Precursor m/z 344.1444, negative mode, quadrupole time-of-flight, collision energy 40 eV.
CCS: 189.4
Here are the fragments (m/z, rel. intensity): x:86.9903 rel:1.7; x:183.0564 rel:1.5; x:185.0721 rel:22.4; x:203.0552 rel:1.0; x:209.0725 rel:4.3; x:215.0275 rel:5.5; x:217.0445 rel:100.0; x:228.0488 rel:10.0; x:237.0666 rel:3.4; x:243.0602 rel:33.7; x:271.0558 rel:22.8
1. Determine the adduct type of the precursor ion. [M-H]-
2. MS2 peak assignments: 271.0558 C14H11N2O2S-, 243.0602 C13H11N2OS-, 228.0488 C13H10NOS-, 217.0445 C11H9N2OS-, 215.0275 C11H7N2OS-, 185.0721 C11H9N2O-
3. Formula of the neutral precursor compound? C18H23N3O2S
4. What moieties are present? amide; thioether; benzene ring; pyrimidine
5. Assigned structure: Cc1c(-c2ccccc2)[nH]c(SC(C)C(=O)N(C)C(C)C)nc1=O
